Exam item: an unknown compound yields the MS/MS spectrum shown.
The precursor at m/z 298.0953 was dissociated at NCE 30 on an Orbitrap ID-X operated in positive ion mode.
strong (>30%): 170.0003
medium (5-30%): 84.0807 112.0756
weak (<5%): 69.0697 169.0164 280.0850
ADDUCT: [M+H]+
FORMULA: C13H16ClN3O3
SMILES: COc1ncc(C(=O)NC2CCCCNC2=O)cc1Cl
